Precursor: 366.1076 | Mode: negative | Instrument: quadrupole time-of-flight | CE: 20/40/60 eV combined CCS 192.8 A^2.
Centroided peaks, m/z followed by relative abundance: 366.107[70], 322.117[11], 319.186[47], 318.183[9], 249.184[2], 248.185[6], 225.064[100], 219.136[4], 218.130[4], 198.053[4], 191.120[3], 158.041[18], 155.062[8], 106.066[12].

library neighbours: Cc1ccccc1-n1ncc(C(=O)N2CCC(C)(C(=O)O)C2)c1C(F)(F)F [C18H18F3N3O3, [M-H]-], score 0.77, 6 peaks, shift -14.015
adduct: [M-H]-
formula: C17H16F3N3O3
precursor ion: C17H15F3N3O3-
smiles: Cc1ccccc1-n1ncc(C(=O)N2CCC(C(=O)O)C2)c1C(F)(F)F
name: 1-[1-(2-methylphenyl)-5-(trifluoromethyl)-1H-pyrazole-4-carbonyl]pyrrolidine-3-carboxylic acid
